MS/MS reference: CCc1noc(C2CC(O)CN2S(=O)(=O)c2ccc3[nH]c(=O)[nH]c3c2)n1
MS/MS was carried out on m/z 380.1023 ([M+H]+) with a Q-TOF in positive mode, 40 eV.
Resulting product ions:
{"mz_values": [282.055, 197.002, 149.035, 133.040, 105.045, 86.061, 68.050], "intensity_values": [2, 52, 31, 100, 5, 14, 3], "annotation": ["C11H12N3O4S+", "C7H5N2O3S+", "C7H5N2O2+", "C7H5N2O+", "C6H5N2+", "C4H8NO+", "C4H6N+"]}
CCS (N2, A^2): 187.2
